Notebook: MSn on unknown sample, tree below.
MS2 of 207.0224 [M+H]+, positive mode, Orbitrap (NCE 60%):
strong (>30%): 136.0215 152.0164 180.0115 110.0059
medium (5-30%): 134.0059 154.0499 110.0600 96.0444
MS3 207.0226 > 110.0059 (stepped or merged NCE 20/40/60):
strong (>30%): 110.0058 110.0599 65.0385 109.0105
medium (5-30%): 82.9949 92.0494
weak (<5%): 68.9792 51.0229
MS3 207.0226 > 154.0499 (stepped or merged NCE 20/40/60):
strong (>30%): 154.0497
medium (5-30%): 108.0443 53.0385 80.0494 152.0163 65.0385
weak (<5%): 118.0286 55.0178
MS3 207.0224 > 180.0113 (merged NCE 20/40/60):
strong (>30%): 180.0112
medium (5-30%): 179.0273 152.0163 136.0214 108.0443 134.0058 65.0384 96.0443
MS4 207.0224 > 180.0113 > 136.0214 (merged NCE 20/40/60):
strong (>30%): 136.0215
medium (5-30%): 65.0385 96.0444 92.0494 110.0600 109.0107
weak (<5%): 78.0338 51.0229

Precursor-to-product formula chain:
C9H7N2O2S+ -(CHN)-> C8H6NO2S+ -(CO2)-> C7H6NS+
Formula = C9H6N2O2S
Smiles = c1nc(-c2cscn2)ccc1C(=O)O
